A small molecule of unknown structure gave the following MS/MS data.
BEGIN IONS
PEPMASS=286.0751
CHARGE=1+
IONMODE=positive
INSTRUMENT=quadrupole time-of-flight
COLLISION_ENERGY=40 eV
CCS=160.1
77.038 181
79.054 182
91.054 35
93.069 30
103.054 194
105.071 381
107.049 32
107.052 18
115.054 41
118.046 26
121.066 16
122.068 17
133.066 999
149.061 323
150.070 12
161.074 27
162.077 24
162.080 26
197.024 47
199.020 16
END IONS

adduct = [M+H]+
formula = C12H15NO5S
smiles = CC1Cc2cc(S(=O)(=O)N(C)CC(=O)O)ccc2O1
